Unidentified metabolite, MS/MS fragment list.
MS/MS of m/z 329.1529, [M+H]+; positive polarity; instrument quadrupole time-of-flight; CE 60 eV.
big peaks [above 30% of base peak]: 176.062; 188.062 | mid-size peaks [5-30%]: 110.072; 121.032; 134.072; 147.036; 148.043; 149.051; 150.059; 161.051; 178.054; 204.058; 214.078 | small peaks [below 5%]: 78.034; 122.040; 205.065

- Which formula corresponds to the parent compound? C16H17FN6O
- Putative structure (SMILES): COC1CC(c2nncn2C)N(c2ncnc3ccc(F)cc23)C1
